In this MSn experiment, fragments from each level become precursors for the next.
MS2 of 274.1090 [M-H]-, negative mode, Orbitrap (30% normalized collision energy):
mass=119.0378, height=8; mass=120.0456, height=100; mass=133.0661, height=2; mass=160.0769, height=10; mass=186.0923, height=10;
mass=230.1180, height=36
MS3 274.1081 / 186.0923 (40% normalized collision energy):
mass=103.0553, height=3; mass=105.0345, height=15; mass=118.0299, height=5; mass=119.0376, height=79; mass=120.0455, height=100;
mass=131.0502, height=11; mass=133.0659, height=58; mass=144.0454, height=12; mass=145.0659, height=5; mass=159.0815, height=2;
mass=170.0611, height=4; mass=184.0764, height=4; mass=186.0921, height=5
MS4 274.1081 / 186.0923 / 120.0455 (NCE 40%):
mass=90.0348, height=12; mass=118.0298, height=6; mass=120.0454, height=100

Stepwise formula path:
C15H16NO4-, minus C3H4O3 gives C12H12NO-, minus C5H6 gives C7H6NO-
Best-fit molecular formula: C15H17NO4
Likely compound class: Benzoyl derivatives
Identify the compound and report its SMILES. CC(O)C=CC1OC(=O)CC1Nc1ccc(C=O)cc1
Title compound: Obscurolide A2
